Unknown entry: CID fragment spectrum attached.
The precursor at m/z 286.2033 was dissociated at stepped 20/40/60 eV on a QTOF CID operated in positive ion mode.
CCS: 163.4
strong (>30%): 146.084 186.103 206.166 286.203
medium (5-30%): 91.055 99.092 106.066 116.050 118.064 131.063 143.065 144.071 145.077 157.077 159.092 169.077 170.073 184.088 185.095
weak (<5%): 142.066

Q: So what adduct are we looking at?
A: [M+H]+
Q: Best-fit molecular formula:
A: C16H23N5
Q: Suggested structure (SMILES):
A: CN1CCN(Cc2cccc(NCc3cc[nH]n3)c2)CC1
